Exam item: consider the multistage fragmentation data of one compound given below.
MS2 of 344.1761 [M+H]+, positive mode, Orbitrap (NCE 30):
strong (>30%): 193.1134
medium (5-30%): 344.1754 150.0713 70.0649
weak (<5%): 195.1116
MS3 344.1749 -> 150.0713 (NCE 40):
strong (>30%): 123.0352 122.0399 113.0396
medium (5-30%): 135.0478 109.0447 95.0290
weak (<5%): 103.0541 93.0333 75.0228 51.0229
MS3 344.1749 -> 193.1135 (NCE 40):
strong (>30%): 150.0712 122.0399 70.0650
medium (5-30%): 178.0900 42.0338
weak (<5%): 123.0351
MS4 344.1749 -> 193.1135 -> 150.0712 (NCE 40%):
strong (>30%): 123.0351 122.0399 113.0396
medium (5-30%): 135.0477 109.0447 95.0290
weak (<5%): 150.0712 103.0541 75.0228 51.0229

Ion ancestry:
C19H23FN3O2+ -(C10H14N2O2)-> C9H9FN+
C19H23FN3O2+ -(C8H9NO2)-> C11H14FN2+ -(C2H5N)-> C9H9FN+
1. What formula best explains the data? C19H22FN3O2
2. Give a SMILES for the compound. Cc1ccc(O)c(NC(=O)CN2CCN(c3ccc(F)cc3)CC2)c1
3. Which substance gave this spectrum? 2-[4-(4-fluorophenyl)-1-piperazinyl]-N-(2-hydroxy-5-methylphenyl)acetamide
